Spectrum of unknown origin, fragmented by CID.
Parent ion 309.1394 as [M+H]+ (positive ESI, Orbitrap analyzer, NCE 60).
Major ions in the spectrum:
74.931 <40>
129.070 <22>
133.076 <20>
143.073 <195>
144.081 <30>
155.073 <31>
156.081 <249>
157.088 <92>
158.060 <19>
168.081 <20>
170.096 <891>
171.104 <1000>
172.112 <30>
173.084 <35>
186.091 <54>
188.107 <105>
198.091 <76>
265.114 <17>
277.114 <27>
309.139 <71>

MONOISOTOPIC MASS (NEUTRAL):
308.1325
Annotated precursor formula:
C19H18FN2O+
Give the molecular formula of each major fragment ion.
171.104 C12H13N+; 170.096 C12H12N+; 157.088 C11H11N+; 156.081 C11H10N+; 143.073 C10H9N+
Assign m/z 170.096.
C12H12N+
What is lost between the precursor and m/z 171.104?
C7H5FNO
Which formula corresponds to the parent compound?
C19H17FN2O
Sum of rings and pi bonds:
12
Anyone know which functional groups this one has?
amide, benzene ring, pyridine, aryl fluoride
Connectivity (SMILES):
CCc1nc2ccccc2c(C(=O)Nc2ccc(F)cc2)c1C
